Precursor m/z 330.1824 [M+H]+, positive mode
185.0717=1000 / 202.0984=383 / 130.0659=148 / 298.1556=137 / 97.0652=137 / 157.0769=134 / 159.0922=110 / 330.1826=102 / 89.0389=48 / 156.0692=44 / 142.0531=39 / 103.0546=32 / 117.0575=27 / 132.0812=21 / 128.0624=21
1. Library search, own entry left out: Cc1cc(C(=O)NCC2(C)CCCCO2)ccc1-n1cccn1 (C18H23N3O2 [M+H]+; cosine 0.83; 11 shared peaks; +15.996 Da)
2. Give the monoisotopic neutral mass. 329.1739
3. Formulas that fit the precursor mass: C16H28NO4P (-1.4 ppm), C11H23N9OS (+1.5 ppm), C18H23N3O3 (+3.6 ppm), C13H29F2N3S2 (-6.0 ppm); 34 CHNOPSFCl formulas within 10 ppm
4. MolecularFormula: C18H23N3O3
5. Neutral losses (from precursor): CH4O (methanol) to 298.1556
6. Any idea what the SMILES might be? COCC1(NC(=O)c2ccc(-n3cccn3)c(C)c2)CCOCC1
7. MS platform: Bruker timsTOF Pro 2
8. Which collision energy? 20/40/60 eV combined
9. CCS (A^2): 182.5
